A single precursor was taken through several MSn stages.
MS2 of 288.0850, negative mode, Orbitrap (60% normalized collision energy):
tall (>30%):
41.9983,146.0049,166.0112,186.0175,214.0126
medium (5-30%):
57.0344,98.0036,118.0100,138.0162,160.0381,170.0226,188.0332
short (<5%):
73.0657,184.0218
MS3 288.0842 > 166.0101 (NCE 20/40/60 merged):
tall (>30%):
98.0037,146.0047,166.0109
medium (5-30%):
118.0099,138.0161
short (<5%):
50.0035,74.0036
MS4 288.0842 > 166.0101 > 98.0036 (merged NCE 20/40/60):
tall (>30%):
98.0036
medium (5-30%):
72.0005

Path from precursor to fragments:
C13H13F3NO3- -(C5H11FO2)-> C8H2F2NO- -(CH2F2O)-> C7N-
{"adduct": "[M-H]-", "formula": "C13H14F3NO3", "smiles": "CC(C)(C)OC(=O)Nc1cc(C=O)cc(C(F)(F)F)c1", "name": "tert-Butyl (3-formyl-5-(trifluoromethyl)phenyl)carbamate"}
